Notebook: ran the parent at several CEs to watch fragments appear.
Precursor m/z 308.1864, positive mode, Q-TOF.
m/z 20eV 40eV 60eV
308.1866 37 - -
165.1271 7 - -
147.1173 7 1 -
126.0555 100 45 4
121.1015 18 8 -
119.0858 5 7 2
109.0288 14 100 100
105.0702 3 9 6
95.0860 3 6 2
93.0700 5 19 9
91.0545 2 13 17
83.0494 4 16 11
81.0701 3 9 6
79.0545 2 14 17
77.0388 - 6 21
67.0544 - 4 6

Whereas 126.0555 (C6H8NO2+) is the most intense fragment under gentle conditions, 109.0288 (C6H5O2+) prevails under harsh ones.
Adduct	[M+H]+
Fragments	126.0555 C6H8NO2+, 121.1015 C9H13+, 109.0288 C6H5O2+, 93.0700 C7H9+, 91.0545 C7H7+, 83.0494 C5H7O+, 79.0545 C6H7+, 77.0388 C6H5+
Formula	C17H25NO4
Smiles	Cc1ccc(C(=O)NC(C2CCOCC2)C2(CO)CCC2)o1
Name	N-{[1-(hydroxymethyl)cyclobutyl](oxan-4-yl)methyl}-5-methylfuran-2-carboxamide
